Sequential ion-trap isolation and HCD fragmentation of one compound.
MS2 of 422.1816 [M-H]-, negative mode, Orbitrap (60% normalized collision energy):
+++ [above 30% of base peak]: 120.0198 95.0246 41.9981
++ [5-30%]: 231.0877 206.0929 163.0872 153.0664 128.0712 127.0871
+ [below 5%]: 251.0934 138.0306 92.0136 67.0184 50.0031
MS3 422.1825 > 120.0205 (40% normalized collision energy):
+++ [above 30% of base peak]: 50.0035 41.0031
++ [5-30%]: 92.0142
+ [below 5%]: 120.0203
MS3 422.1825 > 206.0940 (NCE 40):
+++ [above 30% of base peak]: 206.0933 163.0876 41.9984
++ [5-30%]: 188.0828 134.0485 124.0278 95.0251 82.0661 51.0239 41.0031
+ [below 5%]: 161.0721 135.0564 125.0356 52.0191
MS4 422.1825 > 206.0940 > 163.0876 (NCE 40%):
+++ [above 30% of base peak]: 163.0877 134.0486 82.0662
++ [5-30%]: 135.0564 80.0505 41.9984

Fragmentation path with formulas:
C22H24N5O4- -(C17H22N2O3)-> C5H2N3O-
C22H24N5O4- -(C12H12N2O2)-> C10H12N3O2- -(CHNO)-> C9H11N2O-
1. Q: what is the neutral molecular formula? C22H25N5O4
2. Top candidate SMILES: C(C)(=O)N1CCC(NC(=O)C2CCCCN2C(=O)c2ccc(=O)[nH]n2)c2ccccc21
